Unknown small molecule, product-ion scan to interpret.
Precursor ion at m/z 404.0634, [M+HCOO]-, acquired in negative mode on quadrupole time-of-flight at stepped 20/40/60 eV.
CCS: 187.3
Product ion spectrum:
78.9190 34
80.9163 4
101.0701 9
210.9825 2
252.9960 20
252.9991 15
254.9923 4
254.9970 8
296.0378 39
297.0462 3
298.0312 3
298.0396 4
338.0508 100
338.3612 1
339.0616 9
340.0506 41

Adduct [M+HCOO]- -> M = 404.0634 - 44.9982 = 359.0652 Da
The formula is C14H19BrFN3O2 (+2.0 ppm, RDBE 6).
What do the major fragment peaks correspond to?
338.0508 C14H17BrN3O2-, loss of CH3FO2
296.0378 C12H15BrN3O-, loss of C3H5FO3
101.0701 C4H9N2O-, loss of C11H11BrFNO3
78.9190 Br-, loss of C15H20FN3O4; bromide
Substructures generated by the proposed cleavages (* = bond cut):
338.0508 *c1ccc(Br)cc1CN(C)CC(=O)NCCNC(C)=O
296.0378 *NCCNC(=O)CN(C)Cc1cc(Br)ccc1*
101.0701 *NCCNC(C)=O
Pretty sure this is CC(=O)NCCNC(=O)CN(C)Cc1cc(Br)ccc1F - formula checks out as C14H19BrFN3O2.
